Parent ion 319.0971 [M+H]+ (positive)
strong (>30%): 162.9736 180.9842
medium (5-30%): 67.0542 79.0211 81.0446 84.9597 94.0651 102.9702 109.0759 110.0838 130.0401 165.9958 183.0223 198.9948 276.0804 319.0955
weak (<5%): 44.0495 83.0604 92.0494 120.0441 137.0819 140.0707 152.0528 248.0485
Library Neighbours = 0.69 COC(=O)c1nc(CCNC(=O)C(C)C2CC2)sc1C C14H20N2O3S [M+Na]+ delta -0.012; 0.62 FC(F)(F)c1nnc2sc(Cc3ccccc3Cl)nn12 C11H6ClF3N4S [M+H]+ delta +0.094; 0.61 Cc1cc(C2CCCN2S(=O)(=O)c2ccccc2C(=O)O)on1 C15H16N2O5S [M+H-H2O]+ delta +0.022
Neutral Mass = 318.0899
Candidate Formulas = C13H14N6O2S (-0.2 ppm), C10H23O7PS (-1.2 ppm), C12H18F4O3S (-4.6 ppm); 36 CHNOPSFCl formulas within 5 ppm
Formula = C13H14N6O2S
Precursor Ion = C13H15N6O2S+
Fragments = 183.0223 C7H7N2O2S+, 165.9958 C7H4NO2S+, 67.0542 C5H7+
Smiles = N#Cc1ccc(S(=O)(=O)NC2CCc3nnnn3CC2)cc1
Instrument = Orbitrap ID-X
Collision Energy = NCE 30%
